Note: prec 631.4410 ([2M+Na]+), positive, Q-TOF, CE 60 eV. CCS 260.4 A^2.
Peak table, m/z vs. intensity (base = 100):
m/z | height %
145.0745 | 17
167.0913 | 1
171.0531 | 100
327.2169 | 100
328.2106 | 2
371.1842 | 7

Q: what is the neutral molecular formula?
C17H28N4O
Can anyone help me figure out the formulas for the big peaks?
171.0531 C8H8N2NaO+, 145.0745 C7H10N2Na+
Count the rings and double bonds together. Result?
6
In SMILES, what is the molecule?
Cc1cccnc1CNC(=O)NC1CC(C)(C)NC(C)(C)C1
